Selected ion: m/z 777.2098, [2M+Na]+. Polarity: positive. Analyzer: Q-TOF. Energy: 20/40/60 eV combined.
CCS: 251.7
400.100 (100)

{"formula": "C17H14F3N5O2"}
